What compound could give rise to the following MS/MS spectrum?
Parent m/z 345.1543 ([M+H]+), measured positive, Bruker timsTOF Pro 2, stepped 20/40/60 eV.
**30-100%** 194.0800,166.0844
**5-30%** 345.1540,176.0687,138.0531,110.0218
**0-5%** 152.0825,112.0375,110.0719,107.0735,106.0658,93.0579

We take [M+H]+, so the intact neutral weighs 345.1543 - 1.0073 = 344.1470 Da.
Accurate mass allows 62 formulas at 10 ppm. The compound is C15H19F3N4O2 (+2.9 ppm, 7 rings plus double bonds).
Working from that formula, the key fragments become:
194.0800 C8H11F3NO+, loss of C7H9N3O
176.0687 C8H9F3N+, loss of C7H11N3O2
166.0844 C7H11F3N+, loss of C8H9N3O2
138.0531 C5H7F3N+, loss of C10H13N3O2
110.0218 C3H3F3N+, loss of C12H17N3O2
Fragmentation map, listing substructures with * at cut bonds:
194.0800 *C(=O)C1CCN(CC(F)(F)F)CC1
166.0844 *C1CCN(CC(F)(F)F)CC1
It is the C15H19F3N4O2 compound drawn as CC(=O)Nc1cccnc1NC(=O)C1CCN(CC(F)(F)F)CC1.
